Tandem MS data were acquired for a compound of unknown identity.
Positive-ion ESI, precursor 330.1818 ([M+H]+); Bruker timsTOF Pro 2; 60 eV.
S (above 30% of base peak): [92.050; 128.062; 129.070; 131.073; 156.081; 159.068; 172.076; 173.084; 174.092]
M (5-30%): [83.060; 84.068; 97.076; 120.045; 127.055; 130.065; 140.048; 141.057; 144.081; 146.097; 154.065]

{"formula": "C18H23N3O3", "smiles": "C(=O)(COC)N1CCN(Cc2ccc(O)c3nc(C)ccc23)CC1"}
